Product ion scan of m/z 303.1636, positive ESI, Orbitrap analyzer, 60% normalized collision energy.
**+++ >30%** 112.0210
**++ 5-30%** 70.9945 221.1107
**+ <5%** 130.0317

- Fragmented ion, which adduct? [M+H]+
- MolecularFormula: C16H22N4S
- Formula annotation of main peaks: 221.1107 C12H17N2S+, 112.0210 C5H6NS+
- Resolved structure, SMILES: c1(C)nc(CN2C3CCC2CC(n2cc(C)cn2)C3)cs1
